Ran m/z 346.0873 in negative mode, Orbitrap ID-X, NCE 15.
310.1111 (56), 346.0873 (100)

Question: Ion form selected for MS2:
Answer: [M+Cl]-
Question: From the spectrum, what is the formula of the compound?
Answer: C15H21NO4S
Question: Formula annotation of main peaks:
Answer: 310.1111 C15H20NO4S-
Question: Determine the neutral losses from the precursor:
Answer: ClH (hydrogen chloride) to 310.1111
Question: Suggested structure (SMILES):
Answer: CCCCOc1ccc(C(=O)NC2CCS(=O)(=O)C2)cc1
